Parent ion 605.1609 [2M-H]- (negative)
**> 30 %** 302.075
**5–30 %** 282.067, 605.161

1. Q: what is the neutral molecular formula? C12H12F3N3O3
2. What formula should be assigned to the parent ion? C24H23F6N6O6-
3. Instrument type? Bruker timsTOF Pro 2
4. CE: 20 eV
5. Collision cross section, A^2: 225.6
